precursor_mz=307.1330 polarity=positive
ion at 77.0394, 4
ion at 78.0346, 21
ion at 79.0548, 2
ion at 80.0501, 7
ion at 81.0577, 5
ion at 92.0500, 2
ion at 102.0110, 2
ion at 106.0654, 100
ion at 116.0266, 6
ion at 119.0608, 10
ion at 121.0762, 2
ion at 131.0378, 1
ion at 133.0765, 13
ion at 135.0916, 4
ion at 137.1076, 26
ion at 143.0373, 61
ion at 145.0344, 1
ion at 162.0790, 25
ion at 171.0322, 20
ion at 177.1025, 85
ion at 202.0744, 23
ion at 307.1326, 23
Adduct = [M+H]+
Formula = C15H19ClN4O
Rdbe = 8
Groups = amide, pyridine, pyrazole, aryl chloride
Smiles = Cc1nn(CC(=O)N(C)C(C)c2ccccn2)c(C)c1Cl
Instrument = Bruker timsTOF Pro 2
Collision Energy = stepped 20/40/60 eV
Ccs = 167.3
